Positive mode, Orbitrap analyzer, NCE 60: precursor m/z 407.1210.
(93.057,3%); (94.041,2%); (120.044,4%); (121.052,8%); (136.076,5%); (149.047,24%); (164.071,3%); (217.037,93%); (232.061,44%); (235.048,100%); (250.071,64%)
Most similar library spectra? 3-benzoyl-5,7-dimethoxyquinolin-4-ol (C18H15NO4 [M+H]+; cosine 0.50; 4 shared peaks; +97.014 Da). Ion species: [M+H]+. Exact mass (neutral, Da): 406.1140. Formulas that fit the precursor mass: C20H17F3N2O4 (-0.8 ppm), C12H22Cl2F6N4 (+2.8 ppm), C17H24ClF5OS (-4.8 ppm); 103 CHNOPSFCl formulas within 5 ppm. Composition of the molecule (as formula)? C20H17F3N2O4. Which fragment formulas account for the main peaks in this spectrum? 232.061 C12H10NO4+; 217.037 C11H7NO4+; 164.071 C9H10NO2+; 136.076 C8H10NO+. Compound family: Benzenoids > Benzene and substituted derivatives > Anilides. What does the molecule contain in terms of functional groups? amide; methoxy; benzene ring; pyridine; trifluoromethyl. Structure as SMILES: COc1cccc2c1c(O)c(C(=O)N(C)c1ccc(C(F)(F)F)cc1)c(=O)n2C. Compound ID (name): Tasquinimod.
